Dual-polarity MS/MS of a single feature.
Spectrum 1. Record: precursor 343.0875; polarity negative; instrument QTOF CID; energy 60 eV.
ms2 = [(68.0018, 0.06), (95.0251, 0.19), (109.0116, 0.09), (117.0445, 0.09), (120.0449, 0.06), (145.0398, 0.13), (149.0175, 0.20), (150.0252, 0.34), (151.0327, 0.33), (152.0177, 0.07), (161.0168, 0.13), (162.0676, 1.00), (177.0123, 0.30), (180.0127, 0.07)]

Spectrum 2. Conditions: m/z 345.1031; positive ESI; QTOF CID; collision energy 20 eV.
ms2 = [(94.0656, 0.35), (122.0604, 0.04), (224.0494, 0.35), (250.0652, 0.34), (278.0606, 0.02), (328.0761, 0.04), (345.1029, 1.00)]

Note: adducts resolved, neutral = 344.0948 from 343.0875 as [M-H]-; 344.0958 from 345.1031 as [M+H]+.
Formula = C16H16N4O3S
Fragments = from the [M+H]+ precursor, 328.0761 C16H14N3O3S+; 250.0652 C11H12N3O2S+; 224.0494 C9H10N3O2S+; 122.0604 C7H8NO+; 94.0656 C6H8N+
Smiles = n1(C(C)C(=O)Nc2nc(-c3cc(C(N)=O)oc3C)cs2)cccc1
Name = 5-methyl-4-{2-[2-(1H-pyrrol-1-yl)propanamido]-1,3-thiazol-4-yl}furan-2-carboxamide
